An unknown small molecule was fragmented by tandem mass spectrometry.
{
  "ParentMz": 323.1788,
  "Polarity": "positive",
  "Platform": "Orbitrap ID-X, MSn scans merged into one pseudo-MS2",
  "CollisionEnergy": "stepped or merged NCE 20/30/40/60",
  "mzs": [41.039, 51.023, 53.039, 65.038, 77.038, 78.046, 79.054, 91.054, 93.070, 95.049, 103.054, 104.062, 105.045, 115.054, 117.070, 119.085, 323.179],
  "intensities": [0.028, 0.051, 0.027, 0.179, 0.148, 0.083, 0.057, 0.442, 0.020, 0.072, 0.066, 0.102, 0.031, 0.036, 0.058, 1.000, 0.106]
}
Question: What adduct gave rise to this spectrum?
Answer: [M+H]+
Question: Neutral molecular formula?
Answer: C17H26N2O2S
Question: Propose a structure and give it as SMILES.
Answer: Cc1ccc(C)c(CN2CCCC(NS(=O)(=O)C3CC3)C2)c1
Question: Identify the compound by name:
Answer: N-{1-[(2,5-dimethylphenyl)methyl]piperidin-3-yl}cyclopropanesulfonamide
